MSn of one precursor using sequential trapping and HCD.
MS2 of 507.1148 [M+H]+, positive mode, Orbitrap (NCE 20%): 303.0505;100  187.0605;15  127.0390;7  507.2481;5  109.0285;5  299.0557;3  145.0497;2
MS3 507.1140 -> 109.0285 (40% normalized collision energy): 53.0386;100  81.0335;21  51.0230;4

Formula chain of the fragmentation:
C23H23O13+ -(C17H18O11)-> C6H5O2+
Molecular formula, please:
C23H22O13
What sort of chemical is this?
Phenylpropanoids and polyketides > Flavonoids > Flavonoid glycosides
What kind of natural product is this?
Shikimates and Phenylpropanoids; Flavonoids
Structure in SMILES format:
CC(=O)OCC1OC(Oc2c(-c3ccc(O)c(O)c3)oc3cc(O)cc(O)c3c2=O)C(O)C(O)C1O
